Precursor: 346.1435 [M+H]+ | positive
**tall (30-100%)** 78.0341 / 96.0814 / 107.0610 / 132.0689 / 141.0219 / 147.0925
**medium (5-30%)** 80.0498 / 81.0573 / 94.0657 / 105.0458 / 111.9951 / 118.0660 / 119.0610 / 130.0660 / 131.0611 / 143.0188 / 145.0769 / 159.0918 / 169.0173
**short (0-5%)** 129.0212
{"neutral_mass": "345.1356", "candidate_formulas": "C17H20ClN5O (+1.7 ppm), C17H22F3NOS (-3.5 ppm), C13H26Cl2FN3O2 (-6.9 ppm); 64 CHNOPSFCl formulas within 10 ppm", "formula": "C17H20ClN5O", "fragments": "147.0925 C9H11N2+; 141.0219 C6H6ClN2+; 132.0689 C8H8N2+; 131.0611 C8H7N2+; 119.0610 C7H7N2+; 107.0610 C6H7N2+; 96.0814 C6H10N+; 78.0341 C5H4N+", "rdbe": "10", "groups": "amide; tertiary amine; pyridine; pyrrolidine; aryl chloride", "smiles": "C1CN(CC(=O)Nc2ccc(Cl)cn2)CC1CNc1ccccn1", "instrument": "Bruker timsTOF Pro 2", "collision_energy": "60 eV", "ccs": "183.1"}
